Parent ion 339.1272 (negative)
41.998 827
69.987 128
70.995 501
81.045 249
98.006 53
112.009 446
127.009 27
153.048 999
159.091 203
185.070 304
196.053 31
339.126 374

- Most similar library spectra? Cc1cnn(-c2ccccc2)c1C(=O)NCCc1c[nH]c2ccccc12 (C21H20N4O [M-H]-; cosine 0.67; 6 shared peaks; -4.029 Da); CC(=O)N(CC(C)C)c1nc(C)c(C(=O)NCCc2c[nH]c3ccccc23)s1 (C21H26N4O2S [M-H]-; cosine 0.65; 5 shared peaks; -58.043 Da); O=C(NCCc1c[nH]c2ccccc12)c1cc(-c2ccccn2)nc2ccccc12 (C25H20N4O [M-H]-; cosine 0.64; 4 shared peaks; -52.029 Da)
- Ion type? [M-H]-
- Candidate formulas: C10H16N10O4 (-3.3 ppm), C18H20N4OS (-3.8 ppm), C10H21FN6O4S (+4.6 ppm); 32 CHNOPSFCl formulas within 5 ppm
- Formula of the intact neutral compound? C18H20N4OS
- Which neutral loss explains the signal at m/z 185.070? C7H10N2S
- Are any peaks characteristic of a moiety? 41.998 = cyanate
- What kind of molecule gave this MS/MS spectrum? Indoles and derivatives / Indoles
- Propose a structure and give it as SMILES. Cc1nc(NC2CC2)sc1C(=O)NCCc1c[nH]c2ccccc12
- So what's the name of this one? 2-(cyclopropylamino)-N-[2-(1H-indol-3-yl)ethyl]-4-methyl-1,3-thiazole-5-carboxamide
- Instrument: Orbitrap ID-X
- Energy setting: stepped or merged NCE 20/30/60
